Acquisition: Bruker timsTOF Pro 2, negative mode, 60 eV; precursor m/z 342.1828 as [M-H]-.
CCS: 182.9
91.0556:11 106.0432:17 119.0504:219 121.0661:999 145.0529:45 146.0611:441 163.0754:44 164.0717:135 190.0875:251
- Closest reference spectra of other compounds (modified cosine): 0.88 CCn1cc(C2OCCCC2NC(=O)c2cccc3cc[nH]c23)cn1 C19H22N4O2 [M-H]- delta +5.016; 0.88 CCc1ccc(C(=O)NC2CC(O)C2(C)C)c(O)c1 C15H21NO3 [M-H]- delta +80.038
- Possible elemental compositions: C19H25N3O3 (+1.4 ppm), C15H29F3NO2P (+3.7 ppm), C9H26FN9O2S (-3.9 ppm), C16H29N3O3S (-8.4 ppm), C11H26FN5O6 (+9.8 ppm); 39 CHNOPSFCl formulas within 10 ppm
- Which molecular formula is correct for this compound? C19H25N3O3
- Annotate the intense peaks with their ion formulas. 190.0875 C11H12NO2-; 146.0611 C9H8NO-; 121.0661 C8H9O-
- Report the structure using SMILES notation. Cc1cc(C)c(O)c(C(=O)NC2CCc3c(nc(C)n3CCO)C2)c1
- What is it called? 2-hydroxy-N-[1-(2-hydroxyethyl)-2-methyl-4,5,6,7-tetrahydro-1H-1,3-benzodiazol-5-yl]-3,5-dimethylbenzamide
